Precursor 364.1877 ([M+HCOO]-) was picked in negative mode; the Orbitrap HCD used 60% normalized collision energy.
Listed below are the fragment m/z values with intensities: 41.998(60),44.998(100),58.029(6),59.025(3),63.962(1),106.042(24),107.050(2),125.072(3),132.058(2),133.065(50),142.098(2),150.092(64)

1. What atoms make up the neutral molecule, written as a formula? C17H25N3O3
2. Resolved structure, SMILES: CC(=O)N1CCC(NC(=O)NC(C)Cc2ccc(O)cc2)CC1
